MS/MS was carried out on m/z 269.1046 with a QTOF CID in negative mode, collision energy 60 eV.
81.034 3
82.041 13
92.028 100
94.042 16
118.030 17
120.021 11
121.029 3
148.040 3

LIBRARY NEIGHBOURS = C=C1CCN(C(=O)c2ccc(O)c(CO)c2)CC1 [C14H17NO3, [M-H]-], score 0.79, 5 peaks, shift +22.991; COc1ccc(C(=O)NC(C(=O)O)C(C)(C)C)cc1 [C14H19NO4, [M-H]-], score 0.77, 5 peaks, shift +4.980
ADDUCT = [M-H]-
FORMULA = C14H14N4O2
PRECURSOR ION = C14H13N4O2-
FRAGMENTS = 118.030 C7H4NO-, 94.042 C4H4N3-, 82.041 C3H4N3-
SMILES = N(CCc1nnc[nH]1)C(=O)c1ccc(OCC#C)cc1
